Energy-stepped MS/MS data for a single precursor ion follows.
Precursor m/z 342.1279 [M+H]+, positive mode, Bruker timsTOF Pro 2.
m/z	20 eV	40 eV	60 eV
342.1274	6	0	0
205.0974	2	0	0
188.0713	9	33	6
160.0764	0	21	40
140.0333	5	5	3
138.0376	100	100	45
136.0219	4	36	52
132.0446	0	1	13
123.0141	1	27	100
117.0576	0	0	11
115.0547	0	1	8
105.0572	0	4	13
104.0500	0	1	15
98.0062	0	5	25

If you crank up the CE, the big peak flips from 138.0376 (C7H8NS+) to 123.0141 (C6H5NS+).
FORMULA	C18H19N3O2S
SMILES	O=C1CCCN1c1cccc(C(=O)NC(c2nccs2)C2CC2)c1
